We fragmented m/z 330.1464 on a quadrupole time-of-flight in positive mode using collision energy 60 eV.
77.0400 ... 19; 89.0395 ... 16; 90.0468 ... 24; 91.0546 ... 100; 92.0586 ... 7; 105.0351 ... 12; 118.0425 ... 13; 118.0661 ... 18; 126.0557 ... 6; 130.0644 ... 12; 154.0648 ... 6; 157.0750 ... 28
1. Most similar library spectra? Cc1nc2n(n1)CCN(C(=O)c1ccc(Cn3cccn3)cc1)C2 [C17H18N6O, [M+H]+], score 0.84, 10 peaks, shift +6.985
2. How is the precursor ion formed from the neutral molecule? [M+H]+
3. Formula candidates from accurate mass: C15H24FN3S2 (-1.4 ppm), C9H21ClFN7O3 (+3.9 ppm), C17H19N3O4 (+4.8 ppm), C17H20ClN5 (-4.9 ppm), C14H23N3O4S (-5.5 ppm); 45 CHNOPSFCl formulas within 10 ppm
4. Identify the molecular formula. C17H19N3O4
5. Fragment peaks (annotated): 118.0661 C8H8N+; 91.0546 C7H7+; 90.0468 C7H6+; 89.0395 C7H5+; 77.0400 C6H5+
6. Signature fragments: 105.0351 = benzoyl, 91.0546 = benzyl/tropylium, 77.0400 = phenyl
7. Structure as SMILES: O=C(c1ccc(Cn2cccn2)cc1)N1CCC(O)(C(=O)O)CC1
8. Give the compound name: 4-hydroxy-1-{4-[(1H-pyrazol-1-yl)methyl]benzoyl}piperidine-4-carboxylic acid
